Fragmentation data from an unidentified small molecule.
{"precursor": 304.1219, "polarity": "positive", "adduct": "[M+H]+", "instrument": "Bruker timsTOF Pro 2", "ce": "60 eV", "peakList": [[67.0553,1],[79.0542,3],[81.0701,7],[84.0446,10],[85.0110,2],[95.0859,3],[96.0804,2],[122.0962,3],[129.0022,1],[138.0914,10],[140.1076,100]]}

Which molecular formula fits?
C13H21NO5S
Give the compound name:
3-[1-(1,1-dioxo-1lambda6-thiolane-3-carbonyl)piperidin-2-yl]propanoic acid
In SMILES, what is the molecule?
O=C(O)CCC1CCCCN1C(=O)C1CCS(=O)(=O)C1
